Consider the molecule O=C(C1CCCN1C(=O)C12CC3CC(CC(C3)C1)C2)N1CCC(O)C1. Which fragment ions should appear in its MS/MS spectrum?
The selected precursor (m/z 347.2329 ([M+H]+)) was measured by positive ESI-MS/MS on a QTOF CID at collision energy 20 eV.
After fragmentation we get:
135.1183,6% [C10H15+]  232.1700,22% [C15H22NO+]  260.1654,100% [C16H22NO2+]
CCS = 185.3
